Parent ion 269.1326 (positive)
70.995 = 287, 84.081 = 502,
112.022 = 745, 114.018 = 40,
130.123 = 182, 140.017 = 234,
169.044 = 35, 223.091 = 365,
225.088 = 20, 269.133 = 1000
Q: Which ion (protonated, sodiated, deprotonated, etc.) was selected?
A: [M+H]+
Q: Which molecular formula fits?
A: C13H20N2O2S
Q: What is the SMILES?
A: CCOC1CCN(C(=O)Cc2csc(C)n2)CC1
Q: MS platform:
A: Bruker timsTOF Pro 2
Q: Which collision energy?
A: 20/40/60 eV combined
Q: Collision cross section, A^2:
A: 163.7
